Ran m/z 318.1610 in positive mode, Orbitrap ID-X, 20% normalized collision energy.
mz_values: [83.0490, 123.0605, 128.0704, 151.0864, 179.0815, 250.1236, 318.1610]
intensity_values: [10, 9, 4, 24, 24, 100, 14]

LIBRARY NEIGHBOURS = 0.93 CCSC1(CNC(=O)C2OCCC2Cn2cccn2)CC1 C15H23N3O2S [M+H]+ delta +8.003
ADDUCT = [M+H]+
FORMULA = C17H20FN3O2
PRECURSOR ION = C17H21FN3O2+
RDBE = 9
SMILES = Cc1ccc(CNC(=O)C2OCCC2Cn2cccn2)cc1F
